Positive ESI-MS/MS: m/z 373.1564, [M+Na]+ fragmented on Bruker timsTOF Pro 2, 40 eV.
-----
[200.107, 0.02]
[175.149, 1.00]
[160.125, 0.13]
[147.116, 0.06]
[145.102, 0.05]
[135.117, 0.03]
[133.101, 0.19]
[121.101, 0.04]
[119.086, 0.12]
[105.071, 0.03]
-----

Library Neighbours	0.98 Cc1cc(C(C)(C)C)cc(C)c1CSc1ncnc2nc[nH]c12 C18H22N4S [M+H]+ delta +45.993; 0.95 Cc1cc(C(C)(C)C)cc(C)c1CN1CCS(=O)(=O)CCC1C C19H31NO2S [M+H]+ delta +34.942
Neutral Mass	350.1664
Formula	C18H26N2O3S
Smiles	Cc1nnc(C(C)S(=O)(=O)Cc2c(C)cc(C(C)(C)C)cc2C)o1
